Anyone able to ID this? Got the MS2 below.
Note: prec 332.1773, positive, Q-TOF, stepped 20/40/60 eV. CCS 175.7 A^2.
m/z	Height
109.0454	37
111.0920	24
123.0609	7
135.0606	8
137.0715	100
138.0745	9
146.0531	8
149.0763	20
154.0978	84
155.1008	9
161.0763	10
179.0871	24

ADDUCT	[M+H]+
NEUTRAL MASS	331.1696
PRECURSOR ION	C18H23FN3O2+
FORMULA	C18H22FN3O2
RDBE	9
SMILES	Cc1nn(C)c(C)c1C(=O)NC1(c2cccc(F)c2)CCOCC1
